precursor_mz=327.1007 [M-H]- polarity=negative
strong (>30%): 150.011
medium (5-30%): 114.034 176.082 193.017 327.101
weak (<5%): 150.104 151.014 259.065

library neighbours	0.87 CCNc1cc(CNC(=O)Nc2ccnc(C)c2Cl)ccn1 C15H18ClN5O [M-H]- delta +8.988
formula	C17H17ClN4O
fragments	193.017 C9H6ClN2O-; 176.082 C9H10N3O-; 150.011 C8H5ClN-; 114.034 C8H4N-
rdbe	11
groups	amide, benzene ring, indole, piperidine, imidazole, aryl chloride
smiles	O=C(c1cc2cc(Cl)ccc2[nH]1)N1CCCCC1c1ncc[nH]1
instrument	Bruker timsTOF Pro 2
collision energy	40 eV
ccs	176.8
